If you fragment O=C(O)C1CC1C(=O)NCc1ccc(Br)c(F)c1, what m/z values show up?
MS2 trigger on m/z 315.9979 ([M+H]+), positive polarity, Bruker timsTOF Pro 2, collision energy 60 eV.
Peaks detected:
tall at m/z 107.030 108.038 186.956.
CCS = 167.4
